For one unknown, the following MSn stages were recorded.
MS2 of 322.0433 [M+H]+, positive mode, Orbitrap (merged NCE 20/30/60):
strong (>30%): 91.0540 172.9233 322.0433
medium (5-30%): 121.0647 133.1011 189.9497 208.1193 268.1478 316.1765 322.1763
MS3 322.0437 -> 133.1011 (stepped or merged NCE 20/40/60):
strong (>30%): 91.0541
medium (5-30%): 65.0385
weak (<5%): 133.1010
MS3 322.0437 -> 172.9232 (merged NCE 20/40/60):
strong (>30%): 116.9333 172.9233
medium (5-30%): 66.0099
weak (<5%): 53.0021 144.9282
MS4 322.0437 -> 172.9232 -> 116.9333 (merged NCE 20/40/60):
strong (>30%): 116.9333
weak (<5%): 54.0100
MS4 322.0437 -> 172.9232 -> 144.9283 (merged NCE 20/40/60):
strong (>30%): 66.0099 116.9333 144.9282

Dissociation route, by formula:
C15H17BrNO2+ -(C5H4BrNO2)-> C10H13+
C15H17BrNO2+ -(C10H15N)-> C5H2BrO2+ -(C2O2)-> C3H2Br+
C15H17BrNO2+ -(C10H15N)-> C5H2BrO2+ -(CO)-> C4H2BrO+
- Which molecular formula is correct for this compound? C15H16BrNO2
- Proposed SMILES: O=C(NCCCCc1ccccc1)c1ccc(Br)o1
